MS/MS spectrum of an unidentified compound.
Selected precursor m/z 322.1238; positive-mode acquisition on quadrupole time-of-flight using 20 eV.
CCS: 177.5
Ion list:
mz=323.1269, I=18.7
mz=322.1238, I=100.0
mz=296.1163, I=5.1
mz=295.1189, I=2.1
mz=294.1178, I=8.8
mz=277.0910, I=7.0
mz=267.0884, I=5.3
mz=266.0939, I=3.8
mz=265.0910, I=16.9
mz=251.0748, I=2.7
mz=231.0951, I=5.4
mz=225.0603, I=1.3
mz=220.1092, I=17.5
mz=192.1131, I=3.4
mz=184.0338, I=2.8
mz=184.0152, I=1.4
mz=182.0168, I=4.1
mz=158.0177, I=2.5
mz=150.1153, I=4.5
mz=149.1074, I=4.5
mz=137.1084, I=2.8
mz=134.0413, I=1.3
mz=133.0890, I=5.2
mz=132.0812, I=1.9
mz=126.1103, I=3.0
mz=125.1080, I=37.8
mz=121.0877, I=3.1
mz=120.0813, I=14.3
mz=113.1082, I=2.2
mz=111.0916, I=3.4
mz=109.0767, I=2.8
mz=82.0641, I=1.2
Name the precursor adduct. [M+H]+
Q: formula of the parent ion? C15H18ClFN5+
Formula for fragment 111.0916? C6H11N2+
Precursor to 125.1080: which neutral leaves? C8H5ClFN3
Formula: C15H17ClFN5
What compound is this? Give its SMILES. Fc1ccc(-n2cc(CN3CCC4CNCC43)nn2)cc1Cl
Identify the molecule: rac-4-{[(3aR,6aR)-octahydropyrrolo[2,3-c]pyrrol-1-yl]methyl}-1-(3-chloro-4-fluorophenyl)-1H-1,2,3-triazole
